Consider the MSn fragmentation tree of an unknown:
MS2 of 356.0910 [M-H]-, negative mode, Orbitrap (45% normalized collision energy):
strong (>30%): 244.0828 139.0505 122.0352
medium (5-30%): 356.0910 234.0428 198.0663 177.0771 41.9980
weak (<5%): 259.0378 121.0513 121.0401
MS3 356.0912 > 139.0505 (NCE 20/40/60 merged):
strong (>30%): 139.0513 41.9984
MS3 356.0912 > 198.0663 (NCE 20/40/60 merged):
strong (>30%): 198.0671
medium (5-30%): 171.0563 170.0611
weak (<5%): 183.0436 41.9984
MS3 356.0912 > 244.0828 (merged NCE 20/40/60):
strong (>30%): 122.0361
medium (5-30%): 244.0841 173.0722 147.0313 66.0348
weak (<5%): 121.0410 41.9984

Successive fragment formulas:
C17H15ClN5O2- -(C6H7ClN2O)-> C11H8N3O-
C17H15ClN5O2- -(C6H5Cl)-> C11H10N5O2-
Formula	C17H16ClN5O2
Smiles	Cc1cc(NC(=O)c2ccccc2Cl)n(-c2nc(=O)c(C)c(C)[nH]2)n1
